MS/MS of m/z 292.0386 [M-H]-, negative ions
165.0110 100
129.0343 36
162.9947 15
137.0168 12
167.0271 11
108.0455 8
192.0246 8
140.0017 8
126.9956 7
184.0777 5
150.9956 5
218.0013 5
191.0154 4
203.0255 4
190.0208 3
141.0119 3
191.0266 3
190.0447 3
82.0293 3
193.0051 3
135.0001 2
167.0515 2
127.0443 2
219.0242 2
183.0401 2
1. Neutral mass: 293.0455
2. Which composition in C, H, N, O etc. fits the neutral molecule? C14H12ClNO4
3. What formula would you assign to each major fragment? 167.0271 C9H8ClO-; 165.0110 C9H6ClO-; 162.9947 C9H4ClO-; 137.0168 C8H6Cl-; 129.0343 C9H5O-
4. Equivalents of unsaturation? 9
5. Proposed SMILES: O=C(NC1(C(=O)O)CC1)C1=Cc2cc(Cl)ccc2OC1
6. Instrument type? Bruker timsTOF Pro 2
7. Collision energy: 40 eV
8. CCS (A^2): 169.1
